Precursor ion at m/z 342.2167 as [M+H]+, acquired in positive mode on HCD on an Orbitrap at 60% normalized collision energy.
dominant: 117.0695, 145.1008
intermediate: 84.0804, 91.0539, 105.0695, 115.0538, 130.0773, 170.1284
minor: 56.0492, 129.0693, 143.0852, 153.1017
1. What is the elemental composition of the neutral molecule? C20H27N3O2
2. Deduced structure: Cc1ccccc1C1(C(=O)N2CCCC(N3CCNC3=O)C2)CCC1
